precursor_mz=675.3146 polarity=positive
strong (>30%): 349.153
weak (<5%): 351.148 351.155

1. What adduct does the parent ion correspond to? [2M+Na]+
2. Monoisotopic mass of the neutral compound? 326.1630
3. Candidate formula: C19H22N2O3
4. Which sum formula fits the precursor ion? C38H44N4NaO6+
5. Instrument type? Bruker timsTOF Pro 2
6. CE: 20 eV
7. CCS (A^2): 261.9
